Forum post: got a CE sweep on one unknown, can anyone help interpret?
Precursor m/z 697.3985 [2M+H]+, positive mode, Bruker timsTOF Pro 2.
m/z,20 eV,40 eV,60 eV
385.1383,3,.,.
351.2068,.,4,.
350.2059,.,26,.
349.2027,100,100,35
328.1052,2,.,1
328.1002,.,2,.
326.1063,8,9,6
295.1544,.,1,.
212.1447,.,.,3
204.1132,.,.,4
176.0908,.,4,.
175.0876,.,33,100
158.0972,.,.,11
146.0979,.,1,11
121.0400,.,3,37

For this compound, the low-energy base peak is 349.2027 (C21H25N4O+) and the high-energy base peak is 175.0876 (C10H11N2O+).
1. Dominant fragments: 349.2027 C21H25N4O+; 175.0876 C10H11N2O+; 158.0972 C11H12N+; 146.0979 C10H12N+; 121.0400 C6H5N2O+
2. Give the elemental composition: C21H24N4O
3. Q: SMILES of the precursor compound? Cc1cccc2c(CCNC(=O)c3ccc(NCC4CC4)nc3)c[nH]c12
